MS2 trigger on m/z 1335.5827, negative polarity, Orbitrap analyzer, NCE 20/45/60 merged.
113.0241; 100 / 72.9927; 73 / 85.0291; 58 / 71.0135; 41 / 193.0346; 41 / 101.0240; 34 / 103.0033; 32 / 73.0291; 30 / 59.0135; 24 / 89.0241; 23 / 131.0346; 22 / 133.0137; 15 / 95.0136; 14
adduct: [M-H]-
formula: C62H96O31
fragments: 193.0346 C6H9O7-; 113.0241 C5H5O3-; 85.0291 C4H5O2-; 72.9927 C2HO3-; 71.0135 C3H3O2-
class: Lipids and lipid-like molecules > Prenol lipids > Terpene glycosides
np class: Terpenoids; Triterpenoids
smiles: CC(=O)OC1C(C)OC(OC(=O)C23CCC(C)(C)CC2C2=CCC4C5(C)CC(O)C(OC6OC(C(=O)O)C(O)C(O)C6O)C(C)(C(=O)O)C5CCC4(C)C2(C)CC3)C(OC2OC(C)C(O)C(OC3OC(CO)C(O)C(O)C3O)C2O)C1OC1OC(CO)C(O)C(O)C1O
name: Herniariasaponin 3
reported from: Herniaria glabra
